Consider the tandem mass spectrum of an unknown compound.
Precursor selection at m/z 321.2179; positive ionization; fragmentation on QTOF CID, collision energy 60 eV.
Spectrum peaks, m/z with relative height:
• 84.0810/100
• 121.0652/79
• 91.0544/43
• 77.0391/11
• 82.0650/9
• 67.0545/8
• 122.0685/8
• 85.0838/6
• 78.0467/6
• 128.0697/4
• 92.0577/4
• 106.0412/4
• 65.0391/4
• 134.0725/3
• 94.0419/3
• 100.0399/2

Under [M+H]+, neutral M equals 321.2179 - 1.0073 = 320.2106 Da.
15 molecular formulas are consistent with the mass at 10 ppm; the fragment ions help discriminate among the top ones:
C18H28N2O3 +2.0 ppm, 98%
C12H29N6O2P +5.2 ppm, 53%
C16H25FN6 -5.8 ppm, 64%
C11H25FN8O2 +6.8 ppm, 53%
C13H26F2N6O -9.3 ppm, 49%
Only C18H28N2O3 explains m/z 128.0697, assigning it to C6H10NO2+; C16H25FN6 does not.
Most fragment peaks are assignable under C18H28N2O3, so it is kept (+2.0 ppm, RDBE 6).
Interpretation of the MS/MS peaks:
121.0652 C8H9O+, loss of C10H20N2O2
91.0544 C7H7+, loss of C11H22N2O3; benzyl/tropylium
84.0810 C5H10N+, loss of C13H19NO3; tetrahydropyridinium (piperidine type)
82.0650 C5H8N+, loss of C13H21NO3
78.0467 C6H6+, loss of C12H23N2O3
77.0391 C6H5+, loss of C12H24N2O3; phenyl
67.0545 C5H7+, loss of C13H22N2O3
Structural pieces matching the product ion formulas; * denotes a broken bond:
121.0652 *Cc1cccc(OC)c1
91.0544 *Cc1cccc(*)c1
84.0810 *C1CCN(*)CC1
82.0650 *C1CCN(*)CC1
The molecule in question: 4-ethoxy-N-[1-(3-methoxyphenyl)propan-2-yl]piperidine-1-carboxamide (C18H28N2O3), SMILES CCOC1CCN(C(=O)NC(C)Cc2cccc(OC)c2)CC1.
